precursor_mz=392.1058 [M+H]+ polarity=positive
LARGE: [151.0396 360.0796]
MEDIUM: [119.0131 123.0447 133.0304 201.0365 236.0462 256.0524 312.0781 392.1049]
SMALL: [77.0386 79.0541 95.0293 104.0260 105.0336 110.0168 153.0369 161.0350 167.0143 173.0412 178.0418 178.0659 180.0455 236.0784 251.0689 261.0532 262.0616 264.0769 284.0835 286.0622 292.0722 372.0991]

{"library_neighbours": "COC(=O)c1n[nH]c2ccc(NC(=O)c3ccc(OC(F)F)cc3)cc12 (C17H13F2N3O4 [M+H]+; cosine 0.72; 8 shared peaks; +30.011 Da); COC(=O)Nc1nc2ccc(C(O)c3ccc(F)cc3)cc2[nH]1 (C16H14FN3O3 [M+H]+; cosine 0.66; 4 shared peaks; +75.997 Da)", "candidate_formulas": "C19H19F2N3S2 (-0.8 ppm), C18H15F2N3O5 (+1.4 ppm), C21H14F5NO (-2.6 ppm); 157 CHNOPSFCl formulas within 10 ppm", "formula": "C18H15F2N3O5", "fragments": "360.0796 C17H12F2N3O4+; 312.0781 C16H11FN3O3+; 284.0835 C15H11FN3O2+; 201.0365 C9H7F2O3+; 161.0350 C8H5N2O2+; 119.0131 C7H3O2+; 105.0336 C7H5O+; 77.0386 C6H5+", "diagnostic_ions": "105.0336 = benzoyl; 77.0386 = phenyl", "rdbe": "12", "groups": "ester, amide, methoxy, benzene ring, pyrazole", "smiles": "c1(OC(F)F)ccc(C(=O)Nc2ccc3[nH]nc(C(=O)OC)c3c2)cc1OC", "instrument": "Bruker timsTOF Pro 2", "collision_energy": "stepped 20/40/60 eV", "ccs": "197.2"}
